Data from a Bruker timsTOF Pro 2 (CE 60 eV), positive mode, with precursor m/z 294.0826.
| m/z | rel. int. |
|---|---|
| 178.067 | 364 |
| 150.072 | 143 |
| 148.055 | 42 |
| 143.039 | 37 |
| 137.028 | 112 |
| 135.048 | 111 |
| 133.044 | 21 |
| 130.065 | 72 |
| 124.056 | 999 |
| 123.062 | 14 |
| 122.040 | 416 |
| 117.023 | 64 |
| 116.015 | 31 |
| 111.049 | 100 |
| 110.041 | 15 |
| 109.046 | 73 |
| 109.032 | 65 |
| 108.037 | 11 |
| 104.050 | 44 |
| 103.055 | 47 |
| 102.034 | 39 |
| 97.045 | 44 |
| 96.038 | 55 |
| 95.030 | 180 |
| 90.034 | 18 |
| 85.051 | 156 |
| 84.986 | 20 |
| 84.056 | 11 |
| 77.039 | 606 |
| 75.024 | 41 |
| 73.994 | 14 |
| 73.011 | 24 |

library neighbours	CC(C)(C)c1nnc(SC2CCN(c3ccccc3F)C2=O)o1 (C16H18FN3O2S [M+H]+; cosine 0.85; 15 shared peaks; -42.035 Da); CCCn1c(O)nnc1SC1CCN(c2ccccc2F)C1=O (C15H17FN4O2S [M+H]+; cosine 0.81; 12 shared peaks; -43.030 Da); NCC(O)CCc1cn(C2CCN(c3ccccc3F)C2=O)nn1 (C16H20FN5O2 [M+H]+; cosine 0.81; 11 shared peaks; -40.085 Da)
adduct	[M+H]+
neutral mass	293.0747
formula	C12H12FN5OS
fragments	124.056 C7H7FN+; 122.040 C7H5FN+; 77.039 C6H5+
smiles	Nc1nnc(SC2CCN(c3ccccc3F)C2=O)[nH]1
name	3-[(5-amino-4H-1,2,4-triazol-3-yl)sulfanyl]-1-(2-fluorophenyl)pyrrolidin-2-one
